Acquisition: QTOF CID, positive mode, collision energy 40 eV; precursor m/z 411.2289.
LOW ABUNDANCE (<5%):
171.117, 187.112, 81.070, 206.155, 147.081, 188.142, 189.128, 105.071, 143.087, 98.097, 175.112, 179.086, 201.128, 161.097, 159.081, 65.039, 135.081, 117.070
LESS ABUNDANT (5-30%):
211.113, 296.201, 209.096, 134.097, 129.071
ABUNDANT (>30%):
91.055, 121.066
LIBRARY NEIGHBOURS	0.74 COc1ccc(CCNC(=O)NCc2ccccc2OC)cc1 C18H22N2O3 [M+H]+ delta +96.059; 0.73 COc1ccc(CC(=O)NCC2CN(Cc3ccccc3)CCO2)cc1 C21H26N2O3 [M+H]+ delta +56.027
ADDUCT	[M+H]+
CANDIDATE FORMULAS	C24H30N2O4 (+2.6 ppm), C19H36F2N2OS2 (-5.1 ppm), C21H40ClFS2 (-6.8 ppm), C18H35FN2O5S (-8.4 ppm); 81 CHNOPSFCl formulas within 10 ppm
FORMULA	C24H30N2O4
FRAGMENTS	211.113 C15H15O+, 209.096 C15H13O+, 134.097 C9H12N+, 121.066 C8H9O+, 91.055 C7H7+
SMILES	C1CCCN(C(=O)C(C)NC(=O)OCc2ccccc2)C(c2ccc(OC)cc2)C1
NAME	benzyl N-{1-[2-(4-methoxyphenyl)azepan-1-yl]-1-oxopropan-2-yl}carbamate
